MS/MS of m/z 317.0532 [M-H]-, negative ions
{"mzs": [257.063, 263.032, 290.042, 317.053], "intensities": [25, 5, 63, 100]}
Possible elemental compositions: C14H14N4OS2 (-1.3 ppm), C12H11N6O3P (-8.0 ppm), C15H14ClF3O2 (-9.3 ppm), C10H20ClO7P (-9.6 ppm); 79 CHNOPSFCl formulas within 10 ppm. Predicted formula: C14H14N4OS2. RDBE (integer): 10. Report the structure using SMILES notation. CC1CCc2c(sc3nc(Cc4cnsn4)[nH]c(=O)c23)C1. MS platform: Bruker timsTOF Pro 2. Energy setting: 20 eV. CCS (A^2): 174.5.
